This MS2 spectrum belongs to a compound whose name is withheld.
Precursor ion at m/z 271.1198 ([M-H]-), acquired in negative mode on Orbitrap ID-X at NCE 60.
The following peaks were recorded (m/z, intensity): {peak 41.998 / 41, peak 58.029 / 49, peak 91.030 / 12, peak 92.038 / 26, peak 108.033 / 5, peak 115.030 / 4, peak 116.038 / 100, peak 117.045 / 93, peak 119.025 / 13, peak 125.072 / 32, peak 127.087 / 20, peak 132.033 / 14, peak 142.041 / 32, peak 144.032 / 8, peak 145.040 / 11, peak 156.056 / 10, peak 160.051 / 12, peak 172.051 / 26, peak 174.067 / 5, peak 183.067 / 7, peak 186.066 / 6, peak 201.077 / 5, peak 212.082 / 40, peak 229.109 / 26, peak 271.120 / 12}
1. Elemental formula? C14H16N4O2
2. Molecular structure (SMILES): c12ccc(C(=O)N3CCC(NC(C)=O)C3)cc1[nH]cn2
